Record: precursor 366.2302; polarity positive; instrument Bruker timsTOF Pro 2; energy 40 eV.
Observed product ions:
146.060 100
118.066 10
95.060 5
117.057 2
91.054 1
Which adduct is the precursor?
[M+H]+
Exact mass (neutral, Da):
365.2216
Formula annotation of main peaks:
146.060 C9H8NO+; 118.066 C8H8N+; 95.060 C5H7N2+
Assign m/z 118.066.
C8H8N+
Which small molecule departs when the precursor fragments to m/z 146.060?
C12H20N4
Suggest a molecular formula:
C21H27N5O
Identify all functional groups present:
amide; secondary amine; aniline nitrogen; benzene ring; piperidine; imidazole
Structure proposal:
c1cnc(CN(C(=O)c2ccc3c(c2)CCN3)C2CC23CCNCC3)n1C
Which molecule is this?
N-{6-azaspiro[2.5]octan-1-yl}-N-[(1-methyl-1H-imidazol-2-yl)methyl]-2,3-dihydro-1H-indole-5-carboxamide
